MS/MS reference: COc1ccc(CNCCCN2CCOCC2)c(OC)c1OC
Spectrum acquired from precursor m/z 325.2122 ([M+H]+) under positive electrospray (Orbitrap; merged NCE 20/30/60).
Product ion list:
181.086/100;166.062/65;136.052/16;91.054/5;325.212/5;151.039/4;165.055/3;123.080/2
